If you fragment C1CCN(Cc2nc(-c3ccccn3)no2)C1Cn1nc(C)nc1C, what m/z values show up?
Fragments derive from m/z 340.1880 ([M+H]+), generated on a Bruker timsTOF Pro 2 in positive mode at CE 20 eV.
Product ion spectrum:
over 30% | 193.1457 / 243.1249 / 340.1888
5 to 30% | 96.0811 / 139.0874
CCS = 170.1
